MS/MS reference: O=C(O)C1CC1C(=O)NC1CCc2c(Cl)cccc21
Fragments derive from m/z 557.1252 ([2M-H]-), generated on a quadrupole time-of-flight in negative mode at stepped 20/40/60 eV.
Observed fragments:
strong (>30%): 278.0585
medium (5-30%): 149.0169 234.0689
weak (<5%): 84.0466
